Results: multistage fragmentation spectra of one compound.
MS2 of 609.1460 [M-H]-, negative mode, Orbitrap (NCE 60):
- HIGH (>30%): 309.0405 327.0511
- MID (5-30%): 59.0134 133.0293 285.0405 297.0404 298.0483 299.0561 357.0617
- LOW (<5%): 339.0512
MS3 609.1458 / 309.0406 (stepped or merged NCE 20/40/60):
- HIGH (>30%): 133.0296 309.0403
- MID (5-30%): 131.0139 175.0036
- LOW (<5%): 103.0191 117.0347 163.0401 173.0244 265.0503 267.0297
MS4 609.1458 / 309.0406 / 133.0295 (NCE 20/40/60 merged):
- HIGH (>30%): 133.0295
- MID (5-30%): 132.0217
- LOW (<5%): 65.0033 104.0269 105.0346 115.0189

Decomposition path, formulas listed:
C27H29O16-, minus C10H20O10 gives C17H9O6-, minus C9H4O4 gives C8H5O2-
1. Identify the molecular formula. C27H30O16
2. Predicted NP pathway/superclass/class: Shikimates and Phenylpropanoids > Flavonoids > Flavones
3. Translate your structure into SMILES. O=c1cc(-c2ccc(O)c(O)c2)oc2c(C3OC(CO)C(O)C(O)C3OC3OC(CO)C(O)C(O)C3O)c(O)cc(O)c12
4. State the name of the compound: 2''-O-beta-L-galactopyranosylorientin
5. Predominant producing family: Ranunculaceae
